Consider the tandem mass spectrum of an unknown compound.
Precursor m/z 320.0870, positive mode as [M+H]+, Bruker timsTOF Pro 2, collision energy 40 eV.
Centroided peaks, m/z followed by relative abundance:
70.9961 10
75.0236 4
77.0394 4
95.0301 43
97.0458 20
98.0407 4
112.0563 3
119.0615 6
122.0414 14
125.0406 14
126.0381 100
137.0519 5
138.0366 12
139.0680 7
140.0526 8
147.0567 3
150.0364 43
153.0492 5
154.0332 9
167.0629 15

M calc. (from [M+H]+): 320.0870 - 1.0073 = 319.0797 Da
Formula: C15H14FN3O2S, +2.0 ppm, RDBE 10 (one of 64 candidates at 10 ppm).
Major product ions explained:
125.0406 C7H6FO+, loss of C8H9N3OS
97.0458 C6H6F+, loss of C9H9N3O2S
95.0301 C6H4F+, loss of C9H11N3O2S
Each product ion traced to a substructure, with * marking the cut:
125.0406 *COc1cccc(F)c1
97.0458 *c1cccc(F)c1
95.0301 *c1cccc(F)c1
Note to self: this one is CCc1nc(Cc2nc(COc3cccc(F)c3)no2)cs1, C15H14FN3O2S.
